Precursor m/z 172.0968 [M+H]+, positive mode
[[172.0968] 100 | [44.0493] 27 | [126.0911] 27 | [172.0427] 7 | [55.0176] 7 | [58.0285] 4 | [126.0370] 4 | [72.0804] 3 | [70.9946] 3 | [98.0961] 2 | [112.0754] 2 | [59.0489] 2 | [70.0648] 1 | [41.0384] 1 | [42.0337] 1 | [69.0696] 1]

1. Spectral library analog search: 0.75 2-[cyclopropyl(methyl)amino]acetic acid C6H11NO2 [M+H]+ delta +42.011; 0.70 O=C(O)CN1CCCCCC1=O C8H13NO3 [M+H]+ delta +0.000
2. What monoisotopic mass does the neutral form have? 171.0895
3. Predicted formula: C8H13NO3
4. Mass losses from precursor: CH2O2 (formic acid (or H2O + CO)) to 126.0911
5. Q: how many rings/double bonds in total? 3
6. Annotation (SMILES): CN1CC(C)(C(=O)O)CCC1=O
7. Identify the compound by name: 1,3-Dimethyl-6-oxopiperidine-3-carboxylic acid
8. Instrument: Orbitrap ID-X
9. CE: stepped or merged NCE 15/20/30/60
